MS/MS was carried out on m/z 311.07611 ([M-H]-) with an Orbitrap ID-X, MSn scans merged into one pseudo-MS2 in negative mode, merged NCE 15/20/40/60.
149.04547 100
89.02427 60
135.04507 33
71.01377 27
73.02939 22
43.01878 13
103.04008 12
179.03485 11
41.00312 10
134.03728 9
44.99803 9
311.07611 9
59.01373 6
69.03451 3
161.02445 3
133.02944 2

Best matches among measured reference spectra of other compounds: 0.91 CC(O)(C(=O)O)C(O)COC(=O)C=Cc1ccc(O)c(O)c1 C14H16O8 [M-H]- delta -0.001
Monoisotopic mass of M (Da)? 312.0845
Candidate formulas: C9H16F4O7 (+0.5 ppm), C8H17FN6O2S2 (-1.5 ppm), C15H15ClF2N2O (-2.3 ppm), C9H21N4O2PS2 (-3.1 ppm), C14H16O8 (-3.6 ppm); 31 CHNOPSFCl formulas within 5 ppm
Empirical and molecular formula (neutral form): C14H16O8
From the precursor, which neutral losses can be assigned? C9H6O3 (a caffeoyl unit) to 149.04547
Is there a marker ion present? 179.03485 = caffeate, 59.01373 = acetate or sugar cross-ring ion
Can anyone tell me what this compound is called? (2S,3S)-2-[(E)-3-(3,4-dihydroxyphenyl)prop-2-enoyl]oxy-3,4-dihydroxy-2-methylbutanoic acid
Structure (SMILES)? CC(OC(=O)C=Cc1ccc(O)c(O)c1)(C(=O)O)C(O)CO
In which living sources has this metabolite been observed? Bidens pilosa
